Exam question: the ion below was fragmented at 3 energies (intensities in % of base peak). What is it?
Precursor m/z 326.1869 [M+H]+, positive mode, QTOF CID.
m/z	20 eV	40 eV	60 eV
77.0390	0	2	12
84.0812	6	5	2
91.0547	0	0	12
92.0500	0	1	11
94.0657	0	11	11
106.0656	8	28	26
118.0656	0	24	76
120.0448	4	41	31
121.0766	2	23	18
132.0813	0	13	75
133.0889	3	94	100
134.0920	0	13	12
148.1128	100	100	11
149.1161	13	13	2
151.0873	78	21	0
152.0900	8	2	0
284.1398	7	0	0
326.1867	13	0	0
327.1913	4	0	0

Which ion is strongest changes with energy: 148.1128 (C10H14N+) at the low end, 133.0889 (C9H11N+) at the high end.
Write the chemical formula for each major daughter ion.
151.0873 C8H11N2O+; 148.1128 C10H14N+; 133.0889 C9H11N+; 132.0813 C9H10N+; 121.0766 C7H9N2+; 120.0448 C7H6NO+; 118.0656 C8H8N+; 106.0656 C7H8N+
Q: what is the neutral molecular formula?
C19H23N3O2
Top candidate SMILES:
CNC(=O)c1ccc(NC(=O)CNc2ccccc2C(C)C)cc1
Which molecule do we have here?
N-methyl-4-(2-{[2-(propan-2-yl)phenyl]amino}acetamido)benzamide
